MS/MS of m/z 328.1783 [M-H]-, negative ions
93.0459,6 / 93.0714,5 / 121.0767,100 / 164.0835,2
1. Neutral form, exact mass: 329.1852
2. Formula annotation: C17H23N5O2
3. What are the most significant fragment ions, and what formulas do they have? 121.0767 C7H9N2-, 93.0459 C5H5N2-
4. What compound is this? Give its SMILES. CCc1cc(C(=O)NC2CCC(Cc3nnc(C)o3)C2)c(C)nn1
5. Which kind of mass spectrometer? Bruker timsTOF Pro 2
6. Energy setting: 60 eV
7. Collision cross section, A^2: 186.1
